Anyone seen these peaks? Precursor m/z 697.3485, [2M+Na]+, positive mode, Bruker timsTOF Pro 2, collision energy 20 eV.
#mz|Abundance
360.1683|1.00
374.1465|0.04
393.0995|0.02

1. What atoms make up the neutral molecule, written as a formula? C20H23N3O2
2. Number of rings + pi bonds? 11
